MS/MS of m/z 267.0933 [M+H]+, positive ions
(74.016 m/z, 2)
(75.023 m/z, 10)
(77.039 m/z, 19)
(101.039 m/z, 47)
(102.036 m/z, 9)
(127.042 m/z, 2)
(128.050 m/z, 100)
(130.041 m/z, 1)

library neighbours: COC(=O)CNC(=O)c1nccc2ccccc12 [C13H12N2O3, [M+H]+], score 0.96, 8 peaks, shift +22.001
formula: C16H11FN2O
diagnostic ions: 77.039 = phenyl
smiles: c1cc(F)ccc1NC(=O)c1nccc2ccccc12
name: N-(4-fluorophenyl)isoquinoline-1-carboxamide
instrument: Bruker timsTOF Pro 2
collision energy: 60 eV
ccs: 160.8
